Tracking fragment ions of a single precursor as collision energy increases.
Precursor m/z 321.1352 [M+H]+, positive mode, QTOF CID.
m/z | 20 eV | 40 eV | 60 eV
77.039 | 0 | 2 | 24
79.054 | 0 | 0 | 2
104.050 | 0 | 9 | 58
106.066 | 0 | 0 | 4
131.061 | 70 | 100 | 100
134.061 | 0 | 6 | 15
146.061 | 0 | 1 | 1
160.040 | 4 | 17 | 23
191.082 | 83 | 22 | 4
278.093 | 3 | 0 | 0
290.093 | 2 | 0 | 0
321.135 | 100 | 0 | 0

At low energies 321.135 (C18H17N4O2+) dominates the spectrum; 131.061 (C8H7N2+) does so at high energies.
Assigned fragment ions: 191.082 C10H11N2O2+; 160.040 C9H6NO2+; 134.061 C8H8NO+; 131.061 C8H7N2+; 104.050 C7H6N+; 77.039 C6H5+. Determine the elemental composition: C18H16N4O2. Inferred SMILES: Cc1ccc2oc(C(=O)N(C)Cc3nc4ccccc4[nH]3)cc2n1.
